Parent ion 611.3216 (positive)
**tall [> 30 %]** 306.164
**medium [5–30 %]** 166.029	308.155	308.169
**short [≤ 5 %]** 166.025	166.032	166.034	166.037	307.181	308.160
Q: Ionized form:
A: [2M+H]+
Q: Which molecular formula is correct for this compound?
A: C16H23N3OS
Q: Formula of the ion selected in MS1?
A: C32H47N6O2S2+
Q: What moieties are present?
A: amide, tertiary amine, thioether, pyridine, piperidine, piperazine
Q: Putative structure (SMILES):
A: CSCc1cccnc1C(=O)N1CCN2CCCCC2C1
Q: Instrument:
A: Bruker timsTOF Pro 2
Q: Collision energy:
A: 40 eV
